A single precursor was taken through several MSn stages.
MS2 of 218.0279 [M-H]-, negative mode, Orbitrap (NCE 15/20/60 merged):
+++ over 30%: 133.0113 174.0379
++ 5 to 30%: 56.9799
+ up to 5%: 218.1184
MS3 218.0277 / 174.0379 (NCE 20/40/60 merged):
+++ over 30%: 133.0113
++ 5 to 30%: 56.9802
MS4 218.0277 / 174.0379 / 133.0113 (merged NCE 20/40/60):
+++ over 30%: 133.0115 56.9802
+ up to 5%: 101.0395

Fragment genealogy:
C11H8NO2S-, minus CO2 gives C10H8NS-, minus C2H3N gives C8H5S-
formula	C11H9NO2S
smiles	Cc1nc(-c2ccccc2)c(C(=O)O)s1
